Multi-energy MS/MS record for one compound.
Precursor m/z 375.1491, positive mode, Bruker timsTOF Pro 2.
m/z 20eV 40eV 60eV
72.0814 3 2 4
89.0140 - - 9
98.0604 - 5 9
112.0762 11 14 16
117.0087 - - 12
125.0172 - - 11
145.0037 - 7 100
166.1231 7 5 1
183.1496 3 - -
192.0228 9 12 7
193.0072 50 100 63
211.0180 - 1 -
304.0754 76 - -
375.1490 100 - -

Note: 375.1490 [C18H23N4O3S+] is the top peak at low CE, replaced by 145.0037 [C7HN2O2+] once the energy is high.
Ionized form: [M+H]+. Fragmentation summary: 304.0754 C14H14N3O3S+; 193.0072 C8H5N2O2S+; 192.0228 C8H6N3OS+; 145.0037 C7HN2O2+; 125.0172 C5H5N2S+; 117.0087 C6HN2O+; 112.0762 C6H10NO+. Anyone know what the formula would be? C18H22N4O3S. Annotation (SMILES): CSc1[nH]c(=O)c(C(=O)NC2CCC(C(=O)N3CCCC3)C2)cc1C#N.
